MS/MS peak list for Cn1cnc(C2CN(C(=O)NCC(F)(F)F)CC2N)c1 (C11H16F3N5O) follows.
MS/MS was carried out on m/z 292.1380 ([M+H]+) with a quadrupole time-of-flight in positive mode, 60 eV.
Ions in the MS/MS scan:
  83.061:0.242
  93.047:0.100
  109.077:1.000
  109.083:0.161
  110.086:0.147
  121.077:0.544
  123.092:0.162
  150.103:0.361
